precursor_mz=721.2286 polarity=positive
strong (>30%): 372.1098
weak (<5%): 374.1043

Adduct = [2M+Na]+
Neutral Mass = 349.1193
Formula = C17H20ClN3O3
Instrument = Bruker timsTOF Pro 2
Collision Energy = 60 eV
Ccs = 285.0
